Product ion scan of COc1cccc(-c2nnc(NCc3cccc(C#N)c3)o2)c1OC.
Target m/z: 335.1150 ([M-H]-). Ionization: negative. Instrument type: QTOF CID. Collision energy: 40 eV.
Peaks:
(91.0191, 188) [C6H3O-];(102.0347, 401) [C7H4N-];(119.0136, 173) [C7H3O2-];(127.0298, 48) [C8H3N2-];(134.0362, 131);(156.0569, 1000) [C9H6N3-];(188.0481, 48) [C9H6N3O2-]
